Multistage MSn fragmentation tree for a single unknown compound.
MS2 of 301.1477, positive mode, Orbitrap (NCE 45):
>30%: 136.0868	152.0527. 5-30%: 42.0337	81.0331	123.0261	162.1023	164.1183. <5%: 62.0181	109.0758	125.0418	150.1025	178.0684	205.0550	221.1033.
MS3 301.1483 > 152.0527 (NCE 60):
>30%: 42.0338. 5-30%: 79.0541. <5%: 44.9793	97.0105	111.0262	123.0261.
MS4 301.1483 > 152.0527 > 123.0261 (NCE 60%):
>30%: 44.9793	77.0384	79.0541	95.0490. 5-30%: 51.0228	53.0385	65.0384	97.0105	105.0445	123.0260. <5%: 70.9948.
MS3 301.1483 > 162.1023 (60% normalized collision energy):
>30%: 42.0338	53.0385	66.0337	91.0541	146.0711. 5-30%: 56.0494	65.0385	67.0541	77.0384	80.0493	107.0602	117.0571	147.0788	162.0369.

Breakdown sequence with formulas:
C16H21N4S+ -(C8H11N3)-> C8H10NS+ -(CH3N)-> C7H7S+
C16H21N4S+ -(C7H9NS)-> C9H12N3+
Ionization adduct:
[M+H]+
Which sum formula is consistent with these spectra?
C16H20N4S
Resolved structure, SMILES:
Cc1ncnc(N2CC(N3CCc4sccc4C3)C2)c1C
